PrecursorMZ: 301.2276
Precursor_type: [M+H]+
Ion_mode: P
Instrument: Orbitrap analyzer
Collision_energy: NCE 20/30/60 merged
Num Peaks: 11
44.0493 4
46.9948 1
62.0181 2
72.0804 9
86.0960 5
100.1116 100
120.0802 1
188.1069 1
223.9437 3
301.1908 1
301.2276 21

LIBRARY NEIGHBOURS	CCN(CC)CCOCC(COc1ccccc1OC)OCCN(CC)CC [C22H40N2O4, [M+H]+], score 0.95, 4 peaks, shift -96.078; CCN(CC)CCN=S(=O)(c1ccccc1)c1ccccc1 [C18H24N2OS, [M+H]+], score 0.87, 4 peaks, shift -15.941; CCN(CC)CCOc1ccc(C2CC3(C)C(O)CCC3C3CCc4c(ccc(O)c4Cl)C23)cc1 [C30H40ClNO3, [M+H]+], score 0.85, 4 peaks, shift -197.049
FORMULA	C19H28N2O
NAME	2-(diethylamino)-N-(1,2,3,5,6,7-hexahydro-s-indacen-4-yl)propanamide
SMILES	CCN(CC)C(C)C(=O)Nc1c2c(cc3c1CCC3)CCC2
